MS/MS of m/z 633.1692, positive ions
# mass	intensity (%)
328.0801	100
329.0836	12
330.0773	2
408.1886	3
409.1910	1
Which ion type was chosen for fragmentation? [2M+Na]+. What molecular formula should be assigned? C13H17F2NO3S. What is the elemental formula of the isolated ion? C26H34F4N2NaO6S2+. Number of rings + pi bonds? 5. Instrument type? Bruker timsTOF Pro 2. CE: stepped 20/40/60 eV. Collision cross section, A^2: 249.4.
